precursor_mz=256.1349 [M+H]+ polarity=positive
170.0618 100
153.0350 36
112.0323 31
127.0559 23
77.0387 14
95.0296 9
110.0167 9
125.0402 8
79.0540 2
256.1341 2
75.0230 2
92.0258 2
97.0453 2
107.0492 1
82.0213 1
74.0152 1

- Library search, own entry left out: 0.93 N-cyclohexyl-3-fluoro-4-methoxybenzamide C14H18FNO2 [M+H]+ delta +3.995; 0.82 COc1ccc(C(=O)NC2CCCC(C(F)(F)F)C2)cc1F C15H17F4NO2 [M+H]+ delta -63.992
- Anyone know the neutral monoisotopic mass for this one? 255.1271
- Predicted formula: C13H18FNO3
- Top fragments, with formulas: 170.0618 C8H9FNO2+, 153.0350 C8H6FO2+, 112.0323 C6H5FO+
- Unsaturation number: 5
- Groups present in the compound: amide, alcohol, methoxy, benzene ring, aryl fluoride
- 2D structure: CCC(C)(CO)NC(=O)c1cccc(OC)c1F
- Compound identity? 2-fluoro-N-(1-hydroxy-2-methylbutan-2-yl)-3-methoxybenzamide
- Which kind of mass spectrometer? Bruker timsTOF Pro 2
- Energy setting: stepped 20/40/60 eV
- Collision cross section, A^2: 155.8
